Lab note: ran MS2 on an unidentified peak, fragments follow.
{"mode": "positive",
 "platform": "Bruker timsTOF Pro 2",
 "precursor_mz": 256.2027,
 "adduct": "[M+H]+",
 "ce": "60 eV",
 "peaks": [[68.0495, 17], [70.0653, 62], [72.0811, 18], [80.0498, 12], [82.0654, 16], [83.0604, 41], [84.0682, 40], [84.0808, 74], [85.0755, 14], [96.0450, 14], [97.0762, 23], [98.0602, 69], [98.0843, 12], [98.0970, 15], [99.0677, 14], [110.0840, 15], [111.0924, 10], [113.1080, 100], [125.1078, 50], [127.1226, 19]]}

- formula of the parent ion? C13H26N3O2+
- List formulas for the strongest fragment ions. 113.1080 C6H13N2+; 98.0602 C5H8NO+; 84.0808 C5H10N+
- For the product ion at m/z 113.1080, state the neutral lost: C7H13NO2
- Predicted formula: C13H25N3O2
- Rings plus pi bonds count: 3
- Structure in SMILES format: CCC(CO)N1CCN(C2CCN(C)C2=O)CC1
- What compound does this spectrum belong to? 3-[4-(1-hydroxybutan-2-yl)piperazin-1-yl]-1-methylpyrrolidin-2-one
